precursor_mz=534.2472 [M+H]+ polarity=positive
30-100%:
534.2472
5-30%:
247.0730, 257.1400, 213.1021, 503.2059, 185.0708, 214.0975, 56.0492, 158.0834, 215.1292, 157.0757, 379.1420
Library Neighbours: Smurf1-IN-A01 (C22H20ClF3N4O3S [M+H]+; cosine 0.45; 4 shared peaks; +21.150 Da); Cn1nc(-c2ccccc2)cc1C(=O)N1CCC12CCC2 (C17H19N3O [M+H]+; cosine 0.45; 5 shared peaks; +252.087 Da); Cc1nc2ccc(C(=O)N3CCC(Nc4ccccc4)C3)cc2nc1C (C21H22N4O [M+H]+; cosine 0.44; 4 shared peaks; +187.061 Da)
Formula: C30H30F3N5O
Groups: amide; secondary amine; aniline nitrogen; benzene ring; piperazine; pyrazole; trifluoromethyl
Smiles: CNC(=O)CCc1cc(-c2ccc(-c3ccc(C(F)(F)F)cc3)cc2)nn1-c1ccc(N2CCNCC2)cc1
Name: ILK-IN-2
Instrument: Orbitrap ID-X
Collision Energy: stepped or merged NCE 15/20/45/60
